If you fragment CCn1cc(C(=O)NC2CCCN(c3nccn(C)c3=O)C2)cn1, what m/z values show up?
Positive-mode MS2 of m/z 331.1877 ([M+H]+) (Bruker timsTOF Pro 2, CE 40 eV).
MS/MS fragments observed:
1) m/z=95.0241; h=38
2) m/z=123.0559; h=100
3) m/z=138.0669; h=18
4) m/z=151.0878; h=3
5) m/z=163.0860; h=3
6) m/z=164.0826; h=24
7) m/z=192.1140; h=38
8) m/z=206.1296; h=9
